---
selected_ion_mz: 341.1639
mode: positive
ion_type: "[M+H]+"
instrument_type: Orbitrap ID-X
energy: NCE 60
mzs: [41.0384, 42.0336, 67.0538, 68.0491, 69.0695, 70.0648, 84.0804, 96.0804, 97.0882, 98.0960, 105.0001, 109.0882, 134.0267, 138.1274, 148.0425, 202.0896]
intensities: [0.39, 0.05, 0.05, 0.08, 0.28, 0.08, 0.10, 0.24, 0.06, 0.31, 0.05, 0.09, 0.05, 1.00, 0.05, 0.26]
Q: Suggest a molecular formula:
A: C15H24N4O3S
Q: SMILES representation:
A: COc1nccnc1N(C)CC1CCN(S(=O)(=O)C2CC2)CC1
